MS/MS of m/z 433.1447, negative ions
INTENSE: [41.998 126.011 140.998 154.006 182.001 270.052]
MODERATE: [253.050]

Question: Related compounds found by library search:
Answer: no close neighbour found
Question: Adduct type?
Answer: [M-H]-
Question: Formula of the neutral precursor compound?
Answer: C21H24ClFN4O3
Question: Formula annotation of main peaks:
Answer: 253.050 C10H10ClN4O2-, 182.001 C8H5ClNO2-, 41.998 CNO-
Question: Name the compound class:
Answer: Benzenoids > Benzene and substituted derivatives > N-phenylureas
Question: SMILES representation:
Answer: O(CC(=O)N1CCN(Cc2ccc(F)cc2)CC1C)c1ccc(Cl)cc1NC(N)=O
Question: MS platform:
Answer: Orbitrap ID-X
Question: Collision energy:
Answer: NCE 60%
